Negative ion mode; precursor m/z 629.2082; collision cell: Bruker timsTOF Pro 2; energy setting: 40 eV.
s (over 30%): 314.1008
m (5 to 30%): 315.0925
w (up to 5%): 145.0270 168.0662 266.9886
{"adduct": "[2M-H]-", "formula": "C15H16F3NO3", "rdbe": "7", "groups": "carboxylic acid, amide, benzene ring, trifluoromethyl", "smiles": "O=C(NC1CCC(C(=O)O)CC1)c1ccccc1C(F)(F)F"}
